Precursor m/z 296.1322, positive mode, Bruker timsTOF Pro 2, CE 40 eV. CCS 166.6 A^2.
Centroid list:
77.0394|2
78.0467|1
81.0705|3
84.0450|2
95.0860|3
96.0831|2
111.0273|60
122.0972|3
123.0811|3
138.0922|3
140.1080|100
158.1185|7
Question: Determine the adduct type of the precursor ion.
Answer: [M+H]+
Question: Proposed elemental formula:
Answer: C15H21NO3S
Question: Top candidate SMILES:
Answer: Cc1ccc(CC(=O)N2CCCCC2CCC(=O)O)s1
